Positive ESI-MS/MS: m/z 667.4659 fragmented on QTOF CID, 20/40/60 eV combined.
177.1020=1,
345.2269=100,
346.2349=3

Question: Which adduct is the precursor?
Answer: [2M+Na]+
Question: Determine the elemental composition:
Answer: C17H30N4O2
Question: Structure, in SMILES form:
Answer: c1(C)nnc(C(NC(=O)C(C)OC2CCCCCC2)C(C)C)[nH]1
